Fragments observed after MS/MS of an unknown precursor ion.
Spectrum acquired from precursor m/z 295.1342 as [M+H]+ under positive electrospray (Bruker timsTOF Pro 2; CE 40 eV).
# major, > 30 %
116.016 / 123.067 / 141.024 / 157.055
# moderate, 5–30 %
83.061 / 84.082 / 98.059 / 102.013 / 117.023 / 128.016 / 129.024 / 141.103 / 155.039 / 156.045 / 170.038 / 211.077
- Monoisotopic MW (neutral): 294.1263
- What's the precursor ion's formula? C12H19N6OS+
- Which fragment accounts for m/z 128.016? C5H6NOS+
- Neutral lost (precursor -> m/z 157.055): C7H10N2O
- What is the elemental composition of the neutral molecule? C12H18N6OS
- How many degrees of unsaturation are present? 7
- Moieties: aniline nitrogen; thioether
- What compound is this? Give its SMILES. C(CC)Cc1nc(CSc2nnc(N)n2C2CC2)no1
- Name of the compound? 5-{[(5-butyl-1,2,4-oxadiazol-3-yl)methyl]sulfanyl}-4-cyclopropyl-4H-1,2,4-triazol-3-amine
